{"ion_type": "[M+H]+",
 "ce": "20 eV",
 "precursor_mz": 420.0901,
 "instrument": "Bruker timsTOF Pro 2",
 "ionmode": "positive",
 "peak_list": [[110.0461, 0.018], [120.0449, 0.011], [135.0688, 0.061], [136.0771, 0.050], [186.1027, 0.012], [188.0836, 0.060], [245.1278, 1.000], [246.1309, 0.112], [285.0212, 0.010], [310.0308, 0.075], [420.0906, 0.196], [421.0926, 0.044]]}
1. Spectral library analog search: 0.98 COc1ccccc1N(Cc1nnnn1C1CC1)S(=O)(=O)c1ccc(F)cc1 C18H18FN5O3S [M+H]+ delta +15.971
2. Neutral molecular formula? C18H18ClN5O3S
3. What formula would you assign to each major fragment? 310.0308 C14H13ClNO3S+, 136.0771 C8H10NO+
4. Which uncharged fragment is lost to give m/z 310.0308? C4H6N4
5. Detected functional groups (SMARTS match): methoxy, aniline nitrogen, sulfonamide, benzene ring, aryl chloride
6. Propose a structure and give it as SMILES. COc1ccccc1N(Cc1nnnn1C1CC1)S(=O)(=O)c1cccc(Cl)c1
